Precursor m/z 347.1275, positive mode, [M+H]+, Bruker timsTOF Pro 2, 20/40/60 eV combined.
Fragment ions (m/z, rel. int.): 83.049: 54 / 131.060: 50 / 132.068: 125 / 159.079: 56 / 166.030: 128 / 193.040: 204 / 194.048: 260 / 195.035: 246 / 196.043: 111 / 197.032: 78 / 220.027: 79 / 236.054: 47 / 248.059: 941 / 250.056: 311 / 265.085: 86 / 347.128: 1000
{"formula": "C17H19ClN4O2", "precursor_ion": "C17H20ClN4O2+", "smiles": "CC1CC1C(=O)NCCC(=O)Nc1ccc(-n2ccnc2)c(Cl)c1"}
